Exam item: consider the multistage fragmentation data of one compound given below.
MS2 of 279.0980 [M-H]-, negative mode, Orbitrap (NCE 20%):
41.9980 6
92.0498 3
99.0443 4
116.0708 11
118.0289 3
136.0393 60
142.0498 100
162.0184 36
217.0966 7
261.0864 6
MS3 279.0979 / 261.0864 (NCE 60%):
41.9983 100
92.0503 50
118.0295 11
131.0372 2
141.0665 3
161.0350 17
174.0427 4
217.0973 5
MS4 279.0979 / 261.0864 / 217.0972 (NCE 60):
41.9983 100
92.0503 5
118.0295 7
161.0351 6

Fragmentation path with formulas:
C13H15N2O5-, minus H2O gives C13H13N2O4-, minus CO2 gives C12H13N2O2-
1. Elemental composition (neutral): C13H16N2O5
2. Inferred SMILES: CC(C)C(NC(=O)Nc1ccccc1C(=O)O)C(=O)O
